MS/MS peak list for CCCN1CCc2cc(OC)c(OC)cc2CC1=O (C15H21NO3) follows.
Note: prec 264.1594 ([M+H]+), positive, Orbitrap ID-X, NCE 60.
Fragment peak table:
Peak m/z: 43.0543 44.0495 72.0807 91.0542 117.0699 121.0648 131.0491 133.0648 146.0727 150.0676 151.0755 162.0676 164.0834 165.0911 177.0913 206.0814
rel. int.: 0.08 0.12 1.00 0.06 0.07 0.13 0.07 0.06 0.34 0.11 0.07 0.14 0.13 0.41 0.19 0.07
ion: [C3H7+] [C2H6N+] [C4H10N+] [C7H7+] [C9H9+] [C8H9O+] [C9H7O+] [C9H9O+] [C10H10O+] [C9H10O2+] [C9H11O2+] [C10H10O2+] [C10H12O2+] [C10H13O2+] [C11H13O2+] [C11H12NO3+]
